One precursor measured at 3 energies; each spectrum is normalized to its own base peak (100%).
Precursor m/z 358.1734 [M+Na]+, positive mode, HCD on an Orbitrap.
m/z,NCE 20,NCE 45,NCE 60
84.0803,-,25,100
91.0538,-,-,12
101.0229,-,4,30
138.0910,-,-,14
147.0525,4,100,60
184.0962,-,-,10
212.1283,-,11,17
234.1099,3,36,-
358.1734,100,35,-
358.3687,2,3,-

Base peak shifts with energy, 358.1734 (C17H25N3NaO4+) first, then 84.0803 (C5H10N+) at the top of the ramp.
Molecular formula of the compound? C17H25N3O4. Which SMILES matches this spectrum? CCOC(=O)CCC(=O)N1CCCC(Oc2nc(C)cc(C)n2)C1.
